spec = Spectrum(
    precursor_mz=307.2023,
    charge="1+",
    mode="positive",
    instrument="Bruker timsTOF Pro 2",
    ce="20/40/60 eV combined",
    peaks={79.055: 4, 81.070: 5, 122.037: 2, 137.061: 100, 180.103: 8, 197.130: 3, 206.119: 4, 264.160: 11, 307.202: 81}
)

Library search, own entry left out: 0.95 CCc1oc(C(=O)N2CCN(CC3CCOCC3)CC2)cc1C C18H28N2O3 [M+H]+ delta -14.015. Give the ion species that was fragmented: [M+H]+. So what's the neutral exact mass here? 306.1943. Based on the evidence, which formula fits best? C17H26N2O3. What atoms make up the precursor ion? C17H27N2O3+. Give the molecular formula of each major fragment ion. 264.160 C15H22NO3+; 206.119 C12H16NO2+; 197.130 C10H17N2O2+; 180.103 C10H14NO2+; 137.061 C8H9O2+; 81.070 C6H9+; 79.055 C6H7+. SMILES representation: CCc1oc(C(=O)N2CCN(CC3CCOC3)CC2)cc1C.
